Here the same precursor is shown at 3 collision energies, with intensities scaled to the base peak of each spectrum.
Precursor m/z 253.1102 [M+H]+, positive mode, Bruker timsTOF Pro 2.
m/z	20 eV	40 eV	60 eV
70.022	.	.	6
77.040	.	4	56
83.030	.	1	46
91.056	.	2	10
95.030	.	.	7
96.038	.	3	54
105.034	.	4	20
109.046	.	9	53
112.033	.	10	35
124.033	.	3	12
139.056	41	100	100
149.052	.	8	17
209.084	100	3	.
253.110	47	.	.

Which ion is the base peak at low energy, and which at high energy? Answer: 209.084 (C9H10FN4O+) and 139.056 (C8H8FO+), respectively.
{"fragments": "209.084 C9H10FN4O+; 139.056 C8H8FO+; 109.046 C7H6F+; 105.034 C7H5O+; 96.038 C6H5F+; 83.030 C5H4F+", "formula": "C11H13FN4O2", "smiles": "COc1ccc(Cc2nnnn2CCO)cc1F"}
